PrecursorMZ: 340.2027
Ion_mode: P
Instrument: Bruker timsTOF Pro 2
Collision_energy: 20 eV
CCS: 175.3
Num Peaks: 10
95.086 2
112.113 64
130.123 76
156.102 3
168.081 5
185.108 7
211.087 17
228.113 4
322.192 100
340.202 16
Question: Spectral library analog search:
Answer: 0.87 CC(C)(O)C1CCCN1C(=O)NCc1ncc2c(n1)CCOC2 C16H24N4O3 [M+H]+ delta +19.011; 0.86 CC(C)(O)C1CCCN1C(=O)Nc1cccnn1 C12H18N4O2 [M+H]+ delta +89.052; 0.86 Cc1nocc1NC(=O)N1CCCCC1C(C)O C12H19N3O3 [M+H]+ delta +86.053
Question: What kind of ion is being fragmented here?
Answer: [M+H]+
Question: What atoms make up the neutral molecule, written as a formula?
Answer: C20H25N3O2
Question: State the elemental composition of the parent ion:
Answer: C20H26N3O2+
Question: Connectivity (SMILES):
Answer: CC(C)(O)C1CCCN1C(=O)NCc1cccc(-c2ccccn2)c1
Question: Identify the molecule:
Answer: 2-(2-hydroxypropan-2-yl)-N-{[3-(pyridin-2-yl)phenyl]methyl}pyrrolidine-1-carboxamide
